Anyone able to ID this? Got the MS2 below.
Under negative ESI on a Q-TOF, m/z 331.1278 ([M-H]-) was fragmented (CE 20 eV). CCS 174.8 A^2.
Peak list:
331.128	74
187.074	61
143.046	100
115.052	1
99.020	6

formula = C15H19F3N2O3
smiles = CC(C)(C(=O)NCC(=O)NCCO)c1cccc(C(F)(F)F)c1
